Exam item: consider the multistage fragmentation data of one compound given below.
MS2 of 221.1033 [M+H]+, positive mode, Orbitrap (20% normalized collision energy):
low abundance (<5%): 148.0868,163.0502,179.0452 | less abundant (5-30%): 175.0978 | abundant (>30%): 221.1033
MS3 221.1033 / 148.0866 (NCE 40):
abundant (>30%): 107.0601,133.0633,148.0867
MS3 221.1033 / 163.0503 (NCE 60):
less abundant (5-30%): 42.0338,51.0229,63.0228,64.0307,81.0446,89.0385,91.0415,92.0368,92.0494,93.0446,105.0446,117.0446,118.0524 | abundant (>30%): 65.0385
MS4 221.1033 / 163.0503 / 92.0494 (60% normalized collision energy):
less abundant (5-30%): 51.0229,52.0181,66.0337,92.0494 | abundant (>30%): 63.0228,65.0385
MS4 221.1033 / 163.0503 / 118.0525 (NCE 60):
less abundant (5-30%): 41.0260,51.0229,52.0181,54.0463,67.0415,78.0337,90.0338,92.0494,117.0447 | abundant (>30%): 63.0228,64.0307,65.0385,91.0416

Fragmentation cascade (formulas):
C10H13N4O2+, minus C2H6N2 gives C8H7N2O2+, minus CHO2 gives C7H6N2+
Which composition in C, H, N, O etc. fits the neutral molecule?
C10H12N4O2
Any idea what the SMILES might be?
Cc1nn(C)cc1-c1ccn(CC(=O)O)n1
